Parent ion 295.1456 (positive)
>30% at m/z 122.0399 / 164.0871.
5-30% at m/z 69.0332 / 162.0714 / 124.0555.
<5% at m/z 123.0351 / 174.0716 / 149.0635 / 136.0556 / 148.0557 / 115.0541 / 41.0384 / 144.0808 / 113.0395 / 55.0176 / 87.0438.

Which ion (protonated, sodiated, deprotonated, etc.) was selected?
[M+H]+
Which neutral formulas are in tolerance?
C17H23ClO2 (-1.1 ppm), C15H19FN2O3 (+1.2 ppm), C13H21F3N2S (+1.9 ppm), C12H20F2N2O4 (-2.7 ppm), C13H24FO4P (-4.4 ppm); 12 CHNOPSFCl formulas within 5 ppm
Elemental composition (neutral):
C15H19FN2O3
Assigned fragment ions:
164.0871 C10H11FN+; 122.0399 C7H5FN+; 69.0332 C4H5O+
Putative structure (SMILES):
COC(=O)CCNC(=O)C1CCN(c2ccccc2F)C1
MS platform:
Orbitrap ID-X
Collision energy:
NCE 60
